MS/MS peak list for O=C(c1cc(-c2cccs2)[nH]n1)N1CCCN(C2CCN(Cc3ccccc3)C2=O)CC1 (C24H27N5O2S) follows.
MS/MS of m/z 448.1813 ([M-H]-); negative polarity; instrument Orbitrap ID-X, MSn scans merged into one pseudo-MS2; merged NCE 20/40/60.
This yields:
49.008:29[C4H-] 56.980:164 65.014:92[C3HN2-] 66.035:279[C4H4N-] 68.980:28 75.024:47[C6H3-] 81.976:40 94.996:124 107.991:79 120.004:43 121.012:55 149.018:999[C7H5N2S-] 175.033:28 218.039:114[C10H8N3OS-] 301.113:151[C15H17N4OS-] 448.182:337[C24H26N5O2S-]
